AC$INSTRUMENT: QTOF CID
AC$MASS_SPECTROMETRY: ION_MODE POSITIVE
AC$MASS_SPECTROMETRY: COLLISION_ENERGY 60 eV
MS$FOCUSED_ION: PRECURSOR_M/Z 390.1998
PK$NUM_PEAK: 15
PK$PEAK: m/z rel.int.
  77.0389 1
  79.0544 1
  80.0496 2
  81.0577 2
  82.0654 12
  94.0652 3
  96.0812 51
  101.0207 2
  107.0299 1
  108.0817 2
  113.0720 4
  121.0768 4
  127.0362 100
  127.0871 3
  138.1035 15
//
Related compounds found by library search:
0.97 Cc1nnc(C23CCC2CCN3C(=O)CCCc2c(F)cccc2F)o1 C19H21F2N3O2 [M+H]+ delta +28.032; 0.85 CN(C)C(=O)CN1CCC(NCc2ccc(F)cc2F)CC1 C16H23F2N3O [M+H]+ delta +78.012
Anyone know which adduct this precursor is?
[M+H]+
Monoisotopic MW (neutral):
389.1915
Proposed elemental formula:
C21H25F2N3O2
Label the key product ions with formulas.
127.0362 C7H5F2+; 96.0812 C6H10N+; 82.0654 C5H8N+
Elucidated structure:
CC(C)c1nnc(C23CCC2CCN3C(=O)CCCc2c(F)cccc2F)o1
